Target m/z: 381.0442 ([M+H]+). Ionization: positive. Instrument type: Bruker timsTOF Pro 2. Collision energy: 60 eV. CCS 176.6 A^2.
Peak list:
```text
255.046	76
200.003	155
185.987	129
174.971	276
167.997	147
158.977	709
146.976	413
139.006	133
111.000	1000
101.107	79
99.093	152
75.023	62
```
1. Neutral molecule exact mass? 380.0364
2. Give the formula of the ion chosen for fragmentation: C14H19Cl2N2O4S+
3. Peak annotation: 200.003 C9H8Cl2N+, 185.987 C8H6Cl2N+, 174.971 C7H5Cl2O+, 158.977 C7H5Cl2+, 146.976 C6H5Cl2+, 111.000 C6H4Cl+, 101.107 C5H13N2+, 99.093 C5H11N2+
4. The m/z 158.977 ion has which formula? C7H5Cl2+
5. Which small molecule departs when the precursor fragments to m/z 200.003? C5H11NO4S
6. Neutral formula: C14H18Cl2N2O4S
7. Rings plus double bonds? 6
8. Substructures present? carboxylic acid, tertiary amine, sulfonamide, benzene ring, aryl chloride
9. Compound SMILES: CS(=O)(=O)N1CCCN(C(C(=O)O)c2cccc(Cl)c2Cl)CC1
